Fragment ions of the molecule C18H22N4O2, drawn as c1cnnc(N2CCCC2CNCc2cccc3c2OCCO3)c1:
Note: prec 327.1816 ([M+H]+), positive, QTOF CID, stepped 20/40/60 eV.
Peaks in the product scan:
327.1820 367 C18H23N4O2+
162.1033 999 C9H12N3+
149.0603 407 C9H9O2+
134.0722 45 C7H8N3+
121.0641 30 C8H9O+
120.0559 100 C6H6N3+
108.0557 32 C5H6N3+
105.0338 43 C7H5O+
103.0545 33 C8H7+
93.0699 23 C7H9+
91.0544 36 C7H7+
77.0386 74 C6H5+
CCS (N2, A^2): 176.7
